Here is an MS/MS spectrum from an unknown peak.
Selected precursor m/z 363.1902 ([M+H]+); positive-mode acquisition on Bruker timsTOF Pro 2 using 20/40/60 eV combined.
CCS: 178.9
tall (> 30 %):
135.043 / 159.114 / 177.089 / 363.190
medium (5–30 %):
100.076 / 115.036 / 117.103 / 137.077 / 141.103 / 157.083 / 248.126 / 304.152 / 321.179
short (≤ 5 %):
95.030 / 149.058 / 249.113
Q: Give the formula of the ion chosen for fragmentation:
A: C17H26F3N2O3+
Q: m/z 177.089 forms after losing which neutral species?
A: C8H14N2O3
Q: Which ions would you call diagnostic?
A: 100.076 = methylene-morpholinium
Q: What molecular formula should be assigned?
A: C17H25F3N2O3
Q: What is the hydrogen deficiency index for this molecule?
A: 5
Q: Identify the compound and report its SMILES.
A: CC(=O)NCC1CN(C(=O)C2C3CCC(CC3)C2C(F)(F)F)CCO1
Q: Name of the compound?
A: rac-N-({4-[(2R,3R)-3-(trifluoromethyl)bicyclo[2.2.2]octane-2-carbonyl]morpholin-2-yl}methyl)acetamide
